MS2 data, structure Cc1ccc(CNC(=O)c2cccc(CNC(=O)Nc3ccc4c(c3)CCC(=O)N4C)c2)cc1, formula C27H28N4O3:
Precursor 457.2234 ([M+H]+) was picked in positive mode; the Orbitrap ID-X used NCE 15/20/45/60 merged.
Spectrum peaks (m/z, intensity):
	Mz 79.0539 I 7 ann C6H7+
	Mz 105.0696 I 100 ann C8H9+
	Mz 121.0758 I 5 ann C7H9N2+
	Mz 135.0915 I 5 ann C8H11N2+
	Mz 177.1021 I 45 ann C10H13N2O+
	Mz 189.1021 I 12 ann C11H13N2O+
	Mz 281.1287 I 11 ann C17H17N2O2+
	Mz 281.1647 I 39
